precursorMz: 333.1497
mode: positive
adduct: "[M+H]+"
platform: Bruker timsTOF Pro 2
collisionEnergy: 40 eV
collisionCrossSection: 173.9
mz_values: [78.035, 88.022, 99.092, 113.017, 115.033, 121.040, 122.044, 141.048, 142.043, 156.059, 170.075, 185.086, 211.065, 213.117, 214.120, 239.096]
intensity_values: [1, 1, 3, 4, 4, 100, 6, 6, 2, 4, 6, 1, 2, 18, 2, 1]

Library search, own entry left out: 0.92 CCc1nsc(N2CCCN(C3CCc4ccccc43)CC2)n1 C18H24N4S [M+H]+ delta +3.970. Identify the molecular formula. C15H20N6OS. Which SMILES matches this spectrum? CCc1nsc(N2CCCN(C(=O)Nc3cccnc3)CC2)n1. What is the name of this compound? 4-(3-ethyl-1,2,4-thiadiazol-5-yl)-N-(pyridin-3-yl)-1,4-diazepane-1-carboxamide.
